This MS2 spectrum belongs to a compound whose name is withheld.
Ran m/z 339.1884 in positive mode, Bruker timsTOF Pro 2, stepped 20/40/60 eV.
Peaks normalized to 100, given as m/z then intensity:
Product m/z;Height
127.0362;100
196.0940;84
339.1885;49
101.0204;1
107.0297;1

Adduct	[M+H]+
Formula	C18H24F2N2O2
Smiles	C(NC(=O)C1CCCN1Cc1c(F)cccc1F)C1CCOCC1
